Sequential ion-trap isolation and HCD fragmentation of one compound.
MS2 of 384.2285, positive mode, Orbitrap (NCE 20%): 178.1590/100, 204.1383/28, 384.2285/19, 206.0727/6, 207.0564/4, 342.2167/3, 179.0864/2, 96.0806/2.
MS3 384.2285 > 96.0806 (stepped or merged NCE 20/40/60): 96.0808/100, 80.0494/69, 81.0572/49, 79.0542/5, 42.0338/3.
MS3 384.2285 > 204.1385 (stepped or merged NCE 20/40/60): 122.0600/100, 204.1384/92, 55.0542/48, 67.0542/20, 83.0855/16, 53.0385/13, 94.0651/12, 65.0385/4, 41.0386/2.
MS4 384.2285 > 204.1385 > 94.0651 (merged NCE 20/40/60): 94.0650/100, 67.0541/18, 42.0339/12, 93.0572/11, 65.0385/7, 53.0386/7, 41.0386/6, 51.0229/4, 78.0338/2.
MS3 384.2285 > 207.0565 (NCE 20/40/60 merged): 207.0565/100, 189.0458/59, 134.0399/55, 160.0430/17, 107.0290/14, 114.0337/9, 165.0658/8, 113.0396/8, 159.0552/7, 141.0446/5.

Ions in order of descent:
C22H30N3O3+ -(C16H20N2O3)-> C6H10N+
C22H30N3O3+ -(C9H12N2O2)-> C13H18NO+ -(C7H10O)-> C6H8N+
ADDUCT: [M+H]+
FORMULA: C22H29N3O3
SMILES: COc1cc(NC(=O)c2cc(C)n(C3CCCCC3)c2C)ccc1NC(C)=O
